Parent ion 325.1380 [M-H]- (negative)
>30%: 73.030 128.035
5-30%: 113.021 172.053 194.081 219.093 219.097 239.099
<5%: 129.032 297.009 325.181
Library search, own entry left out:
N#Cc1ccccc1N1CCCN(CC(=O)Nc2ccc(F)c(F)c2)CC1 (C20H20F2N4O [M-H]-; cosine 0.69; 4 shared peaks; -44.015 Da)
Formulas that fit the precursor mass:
C18H24ClFO2 (+1.2 ppm), C16H20F2N2O3 (+3.3 ppm), C13H25Cl2FN4 (+3.8 ppm), C12H27N2O4PS (+7.2 ppm), C21H20F2O (-9.0 ppm); 44 CHNOPSFCl formulas within 10 ppm
Candidate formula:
C16H20F2N2O3
Precursor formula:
C16H19F2N2O3-
Key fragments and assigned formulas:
194.081 C10H12NO3-; 128.035 C5H6NO3-; 113.021 C6H3F2-; 73.030 C3H5O2-
Ring/double-bond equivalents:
7
Suggested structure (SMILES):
Fc1c(F)cccc1C1CCN(C(=O)NCC(C)C(=O)O)CC1
Instrument:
Bruker timsTOF Pro 2
Collision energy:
40 eV
